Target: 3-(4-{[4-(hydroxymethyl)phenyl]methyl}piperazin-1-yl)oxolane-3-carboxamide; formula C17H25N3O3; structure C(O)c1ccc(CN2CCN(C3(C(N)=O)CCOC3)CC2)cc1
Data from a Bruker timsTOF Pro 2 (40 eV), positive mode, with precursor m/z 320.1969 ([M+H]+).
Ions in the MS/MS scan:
mz,intensity
77.0391,22
79.0547,3
83.0612,3
84.0684,8
91.0550,28
93.0705,54
112.0767,5
121.0655,100
125.1080,4
153.1030,11
154.1109,45
247.1452,3
275.1762,51
